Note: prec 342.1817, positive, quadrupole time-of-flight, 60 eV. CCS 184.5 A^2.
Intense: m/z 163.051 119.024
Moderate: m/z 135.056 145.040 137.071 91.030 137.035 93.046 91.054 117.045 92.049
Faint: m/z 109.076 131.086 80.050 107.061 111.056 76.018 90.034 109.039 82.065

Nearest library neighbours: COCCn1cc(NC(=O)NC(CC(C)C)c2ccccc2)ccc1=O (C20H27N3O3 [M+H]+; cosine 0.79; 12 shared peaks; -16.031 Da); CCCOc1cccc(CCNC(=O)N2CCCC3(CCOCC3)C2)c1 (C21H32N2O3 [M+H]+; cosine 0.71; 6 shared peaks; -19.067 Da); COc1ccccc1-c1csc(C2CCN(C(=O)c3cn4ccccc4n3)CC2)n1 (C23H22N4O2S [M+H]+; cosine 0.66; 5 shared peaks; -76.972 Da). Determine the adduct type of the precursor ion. [M+H]+. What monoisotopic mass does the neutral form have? 341.1739. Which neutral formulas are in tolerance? C10H25FN7O3P (+1.1 ppm), C19H23N3O3 (+1.4 ppm), C16H24FN3O4 (-1.9 ppm), C12H28N3O6P (+8.4 ppm), C15H19N9O (+9.3 ppm); 43 CHNOPSFCl formulas within 10 ppm. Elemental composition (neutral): C19H23N3O3. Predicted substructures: methoxy; urea; benzene ring; pyridine. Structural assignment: COCCn1cc(NC(=O)NC2(C)Cc3ccccc3C2)ccc1=O.
